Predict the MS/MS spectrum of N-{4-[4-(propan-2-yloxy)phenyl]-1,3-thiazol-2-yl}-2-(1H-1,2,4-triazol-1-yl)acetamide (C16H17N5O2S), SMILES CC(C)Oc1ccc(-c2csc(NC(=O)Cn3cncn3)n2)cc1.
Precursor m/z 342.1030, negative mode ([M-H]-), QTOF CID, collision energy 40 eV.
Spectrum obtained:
[108.0204,9] "C4H2N3O-"; [118.0297,11]; [149.0065,2]; [150.0423,100]; [189.0133,7] "C9H5N2OS-"; [190.0208,59] "C7H4N5S-"; [217.0079,35] "C10H5N2O2S-"; [233.0752,4] "C12H13N2OS-"; [299.0481,50] "C13H9N5O2S-".
